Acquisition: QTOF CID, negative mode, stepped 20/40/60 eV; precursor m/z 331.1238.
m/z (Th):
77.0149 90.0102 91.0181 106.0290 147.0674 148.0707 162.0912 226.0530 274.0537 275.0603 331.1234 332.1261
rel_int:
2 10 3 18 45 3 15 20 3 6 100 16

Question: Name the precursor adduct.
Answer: [M-H]-
Question: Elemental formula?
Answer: C16H20N4O2S
Question: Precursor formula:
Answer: C16H19N4O2S-
Question: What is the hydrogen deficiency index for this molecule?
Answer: 9
Question: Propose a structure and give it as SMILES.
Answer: O=S(=O)(Cc1cccc(C)c1)Nc1nn(C(C)(C)C)cc1C#N
Question: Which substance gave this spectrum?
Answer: N-(1-tert-butyl-4-cyano-1H-pyrazol-3-yl)-1-(3-methylphenyl)methanesulfonamide
